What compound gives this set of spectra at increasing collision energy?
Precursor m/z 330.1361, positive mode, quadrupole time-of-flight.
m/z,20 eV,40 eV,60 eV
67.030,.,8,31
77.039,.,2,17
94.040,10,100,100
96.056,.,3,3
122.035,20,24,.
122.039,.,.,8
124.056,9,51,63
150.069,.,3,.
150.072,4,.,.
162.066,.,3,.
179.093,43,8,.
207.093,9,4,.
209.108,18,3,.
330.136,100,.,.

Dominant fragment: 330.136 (C16H17FN5O2+) at low energy, 94.040 (C4H4N3+) at high energy.
Adduct: [M+H]+
Fragments: 209.108 C11H14FN2O+, 179.093 C8H11N4O+, 124.056 C7H7FN+, 122.035 C5H4N3O+, 94.040 C4H4N3+, 77.039 C6H5+
Formula: C16H16FN5O2
Name: 3-amino-N-[1-(2-fluorophenyl)-2-oxopyrrolidin-3-yl]-N-methylpyrazine-2-carboxamide
Smiles: CN(C(=O)c1nccnc1N)C1CCN(c2ccccc2F)C1=O
